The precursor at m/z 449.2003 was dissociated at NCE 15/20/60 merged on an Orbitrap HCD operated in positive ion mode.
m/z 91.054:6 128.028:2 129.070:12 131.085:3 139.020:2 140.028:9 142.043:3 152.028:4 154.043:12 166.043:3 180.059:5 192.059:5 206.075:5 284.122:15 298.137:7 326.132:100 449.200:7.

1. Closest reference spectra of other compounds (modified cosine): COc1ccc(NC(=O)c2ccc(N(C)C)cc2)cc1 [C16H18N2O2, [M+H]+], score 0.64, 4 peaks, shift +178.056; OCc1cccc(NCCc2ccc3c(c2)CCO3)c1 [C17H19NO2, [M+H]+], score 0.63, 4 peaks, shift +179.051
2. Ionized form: [M+H]+
3. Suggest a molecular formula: C25H28N4O2S
4. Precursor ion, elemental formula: C25H29N4O2S+
5. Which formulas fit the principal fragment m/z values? 326.132 C18H20N3OS+, 298.137 C17H20N3S+, 284.122 C16H18N3S+, 206.075 C10H12N3S+, 154.043 C6H8N3S+, 140.028 C5H6N3S+, 129.070 C10H9+, 91.054 C7H7+
6. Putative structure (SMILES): COc1ccccc1NC(=O)CSc1nccnc1N1CCC(Cc2ccccc2)CC1
